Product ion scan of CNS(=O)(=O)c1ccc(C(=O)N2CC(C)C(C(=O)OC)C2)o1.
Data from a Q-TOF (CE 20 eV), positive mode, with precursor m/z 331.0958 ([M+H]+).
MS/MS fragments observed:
BIG PEAKS: 331.0967 [C13H19N2O6S+]	299.0704 [C12H15N2O5S+]	271.0754 [C11H15N2O4S+]	138.0553 [C7H8NO2+]	188.0019 [C6H6NO4S+] | MID-SIZE PEAKS: 110.0602 [C6H8NO+]	301.0655	204.0663 [C11H10NO3+]
